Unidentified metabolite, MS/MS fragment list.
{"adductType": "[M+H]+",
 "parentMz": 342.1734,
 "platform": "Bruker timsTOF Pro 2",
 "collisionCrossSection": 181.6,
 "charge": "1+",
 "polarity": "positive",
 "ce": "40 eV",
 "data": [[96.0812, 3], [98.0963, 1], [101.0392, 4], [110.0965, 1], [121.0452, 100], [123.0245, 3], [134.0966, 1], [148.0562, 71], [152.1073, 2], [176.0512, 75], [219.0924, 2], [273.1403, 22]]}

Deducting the [M+H]+ adduct from the precursor gives 342.1734 - 1.0073 = 341.1661 Da.
37 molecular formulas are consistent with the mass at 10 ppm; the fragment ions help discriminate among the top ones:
C15H21F2N5O2 -0.6 ppm, 100%
C18H20FN5O +2.7 ppm, 100%
C15H24FN5OS -7.1 ppm, 100%
C13H23N7O2S +8.0 ppm, 99%
Explained-intensity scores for C18H20FN5O and C15H21F2N5O2 are indistinguishable; the molecular formula is C18H20FN5O (+2.7 ppm, RDBE 11).
Fragments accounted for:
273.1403 C16H18FN2O+, loss of C2H3N3
176.0512 C10H7FNO+, loss of C8H14N4
148.0562 C9H7FN+, loss of C9H14N4O
Substructures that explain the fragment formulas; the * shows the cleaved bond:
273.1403 *CC1CCCCN1Cc1coc(-c2cccc(F)c2)n1
176.0512 *Cc1coc(-c2cccc(F)c2)n1
Taken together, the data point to Fc1cccc(-c2nc(CN3CCCCC3Cn3cncn3)co2)c1 (C18H20FN5O).
